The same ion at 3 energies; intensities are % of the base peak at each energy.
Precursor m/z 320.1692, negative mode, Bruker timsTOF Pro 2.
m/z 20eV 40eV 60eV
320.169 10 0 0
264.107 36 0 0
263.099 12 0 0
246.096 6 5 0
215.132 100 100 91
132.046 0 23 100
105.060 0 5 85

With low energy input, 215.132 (C14H17NO-) is the prominent product ion; with high energy input, 132.046 (C8H6NO-) is.
adduct	[M-H]-
fragments	264.107 C14H18NO2S-; 263.099 C14H17NO2S-; 215.132 C14H17NO-; 132.046 C8H6NO-; 105.060 C7H7N-
formula	C18H27NO2S
smiles	CC(C)(C)S(=O)Cc1cccc(NC(=O)C2CCCCC2)c1
